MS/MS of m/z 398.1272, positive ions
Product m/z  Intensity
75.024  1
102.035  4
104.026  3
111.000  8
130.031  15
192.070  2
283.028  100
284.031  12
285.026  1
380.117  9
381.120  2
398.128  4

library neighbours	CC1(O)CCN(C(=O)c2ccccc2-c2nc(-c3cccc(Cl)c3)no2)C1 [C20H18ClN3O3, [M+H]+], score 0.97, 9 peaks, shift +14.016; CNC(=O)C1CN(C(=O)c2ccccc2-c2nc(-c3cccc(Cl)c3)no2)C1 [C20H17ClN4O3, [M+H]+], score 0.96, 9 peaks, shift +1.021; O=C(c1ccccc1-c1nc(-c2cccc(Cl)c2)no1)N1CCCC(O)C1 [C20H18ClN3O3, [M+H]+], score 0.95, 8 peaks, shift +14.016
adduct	[M+H]+
formula	C21H20ClN3O3
fragments	380.117 C21H19ClN3O2+, 283.028 C15H8ClN2O2+, 130.031 C8H4NO+, 111.000 C6H4Cl+, 102.035 C7H4N+
groups	amide; alcohol; benzene ring; piperidine; aryl chloride
name	1-{2-[3-(3-chlorophenyl)-1,2,4-oxadiazol-5-yl]benzoyl}-3-methylpiperidin-3-ol
smiles	C1N(C(=O)c2ccccc2-c2nc(-c3cccc(Cl)c3)no2)CCCC1(C)O
instrument	Bruker timsTOF Pro 2
collision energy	20/40/60 eV combined
ccs	189.7
